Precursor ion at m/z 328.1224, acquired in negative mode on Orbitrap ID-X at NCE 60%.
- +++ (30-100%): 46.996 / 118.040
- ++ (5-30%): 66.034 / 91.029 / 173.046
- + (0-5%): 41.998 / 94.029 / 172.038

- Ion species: [M-H]-
- What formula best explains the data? C16H19N5OS
- Structurally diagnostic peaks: 41.998 = cyanate
- Structure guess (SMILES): CSCCC(C(=O)NCc1nnc2ccccn12)n1cccc1
